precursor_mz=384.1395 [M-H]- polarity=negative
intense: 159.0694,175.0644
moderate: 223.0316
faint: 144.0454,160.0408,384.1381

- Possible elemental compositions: C20H23N3O3S (+2.0 ppm), C19H25ClFNO4 (+3.0 ppm), C12H27N5O5S2 (+3.7 ppm), C9H20F5N7O4 (-7.6 ppm); 104 CHNOPSFCl formulas within 10 ppm
- Give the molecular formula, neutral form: C20H23N3O3S
- Can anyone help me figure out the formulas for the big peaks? 159.0694 C10H9NO-
- Give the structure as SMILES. CC1(C)C(=O)Nc2ccc(S(=O)(=O)N3CCN(C)Cc4ccccc43)cc21
- Instrument: Bruker timsTOF Pro 2
- Which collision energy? 40 eV
- Collision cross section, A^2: 190.2
